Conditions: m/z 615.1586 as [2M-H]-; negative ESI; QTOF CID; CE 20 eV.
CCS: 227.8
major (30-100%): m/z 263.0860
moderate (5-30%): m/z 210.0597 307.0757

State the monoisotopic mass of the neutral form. 308.0831. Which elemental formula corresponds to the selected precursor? C28H31N4O8S2-. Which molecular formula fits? C14H16N2O4S. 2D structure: C=CCN(CCC#N)S(=O)(=O)c1cccc(CC(=O)O)c1. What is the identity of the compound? 2-{3-[(2-cyanoethyl)(prop-2-en-1-yl)sulfamoyl]phenyl}acetic acid.
